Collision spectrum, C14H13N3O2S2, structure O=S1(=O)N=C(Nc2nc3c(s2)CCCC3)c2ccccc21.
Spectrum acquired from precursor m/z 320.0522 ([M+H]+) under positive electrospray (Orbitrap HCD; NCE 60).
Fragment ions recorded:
productMz = [67.0540, 79.0540, 84.0806, 94.0649, 95.0489, 111.0261, 126.0244, 126.0366, 128.0526, 150.0006, 153.0479, 154.0557, 161.0166, 168.0113, 222.1026, 228.0591]
I = [17, 40, 25, 19, 11, 17, 100, 17, 23, 24, 18, 97, 11, 34, 20, 40]
annotation = ["", "C6H7+", "", "", "", "", "C5H6N2S+", "C6H8NS+", "", "C7H4NOS+", "C7H9N2S+", "C7H10N2S+", "C8H5N2S+", "C7H6NO2S+", "", "C12H10N3S+"]
